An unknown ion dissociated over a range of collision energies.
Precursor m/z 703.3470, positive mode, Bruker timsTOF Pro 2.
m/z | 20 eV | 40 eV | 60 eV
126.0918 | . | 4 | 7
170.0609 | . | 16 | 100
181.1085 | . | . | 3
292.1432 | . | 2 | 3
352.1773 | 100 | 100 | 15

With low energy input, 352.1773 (C19H22N5O2+) is the prominent product ion; with high energy input, 170.0609 (C11H8NO+) is.
{"adduct": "[2M+H]+", "fragments": "352.1773 C19H22N5O2+; 170.0609 C11H8NO+", "formula": "C19H21N5O2", "smiles": "COC1CN(C(=O)c2ccc(C3(C#N)CC3)cc2)CC1c1cn(C)nn1"}
